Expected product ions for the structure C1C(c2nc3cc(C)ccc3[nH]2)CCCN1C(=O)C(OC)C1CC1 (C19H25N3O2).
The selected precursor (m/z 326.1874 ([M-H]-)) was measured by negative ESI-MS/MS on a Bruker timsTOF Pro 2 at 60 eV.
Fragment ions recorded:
# big peaks [30-100%]
145.0776 [C9H9N2-],157.0776 [C10H9N2-]
# mid-size peaks [5-30%]
144.0694 [C9H8N2-],212.1182 [C13H14N3-],214.1347 [C13H16N3-]
# small peaks [0-5%]
131.0609 [C8H7N2-],171.0927 [C11H11N2-]
Collision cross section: 183.0
